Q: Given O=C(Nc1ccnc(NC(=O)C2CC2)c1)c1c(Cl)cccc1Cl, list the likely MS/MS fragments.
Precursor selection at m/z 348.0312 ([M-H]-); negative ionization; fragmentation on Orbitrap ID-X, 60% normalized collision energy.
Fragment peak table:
202.0615 (25, C10H8N3O2-), 159.0557 (4, C9H7N2O-), 135.0193 (3), 134.0353 (100, C6H4N3O-), 91.0295 (2, C5H3N2-), 41.9980 (14, CNO-)
